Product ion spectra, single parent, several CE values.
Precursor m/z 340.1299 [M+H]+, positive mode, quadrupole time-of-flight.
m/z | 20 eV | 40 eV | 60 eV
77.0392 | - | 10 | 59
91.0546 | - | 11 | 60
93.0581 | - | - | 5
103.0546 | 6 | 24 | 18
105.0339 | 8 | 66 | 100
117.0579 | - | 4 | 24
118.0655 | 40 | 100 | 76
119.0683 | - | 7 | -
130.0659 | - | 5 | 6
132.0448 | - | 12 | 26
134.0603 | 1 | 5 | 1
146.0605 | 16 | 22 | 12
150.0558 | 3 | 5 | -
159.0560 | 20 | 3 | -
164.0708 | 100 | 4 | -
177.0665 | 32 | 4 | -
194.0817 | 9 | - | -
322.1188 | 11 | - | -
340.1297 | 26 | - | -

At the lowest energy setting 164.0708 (C9H10NO2+) is the base peak; at the highest, 105.0339 (C7H5O+) is.
Question: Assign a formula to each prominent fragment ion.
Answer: 322.1188 C18H16N3O3+, 177.0665 C9H9N2O2+, 164.0708 C9H10NO2+, 159.0560 C9H7N2O+, 146.0605 C9H8NO+, 132.0448 C8H6NO+, 118.0655 C8H8N+, 117.0579 C8H7N+
Question: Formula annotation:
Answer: C18H17N3O4
Question: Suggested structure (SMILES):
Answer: O=C(OCc1nnc(-c2ccccc2)o1)c1ccccc1NCCO
